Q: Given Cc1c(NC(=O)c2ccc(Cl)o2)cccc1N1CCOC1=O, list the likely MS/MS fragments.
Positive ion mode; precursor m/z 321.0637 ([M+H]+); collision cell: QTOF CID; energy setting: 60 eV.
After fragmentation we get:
dominant, >30%: 128.9743 [C5H2ClO2+]; 72.9840 [C3H2Cl+] | intermediate, 5-30%: 117.0576 [C8H7N+]; 132.0697; 130.0659 [C9H8N+]; 77.0386 [C6H5+]
